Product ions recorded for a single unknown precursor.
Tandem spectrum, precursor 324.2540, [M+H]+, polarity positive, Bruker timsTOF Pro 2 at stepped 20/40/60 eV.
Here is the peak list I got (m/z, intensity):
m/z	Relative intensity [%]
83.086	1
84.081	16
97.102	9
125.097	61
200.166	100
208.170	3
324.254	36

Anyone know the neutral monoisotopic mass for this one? 323.2460. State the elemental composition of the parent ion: C19H34NO3+. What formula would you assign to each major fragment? 200.166 C11H22NO2+; 125.097 C8H13O+; 84.081 C5H10N+. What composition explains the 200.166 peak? C11H22NO2+. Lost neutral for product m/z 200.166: C8H12O. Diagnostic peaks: 84.081 = tetrahydropyridinium (piperidine type). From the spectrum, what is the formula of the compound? C19H33NO3. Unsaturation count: 4. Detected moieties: amide, piperidine. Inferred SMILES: C1CCCC(COC2CCN(C(=O)C3C(C)(C)C3(C)C)CC2)O1.
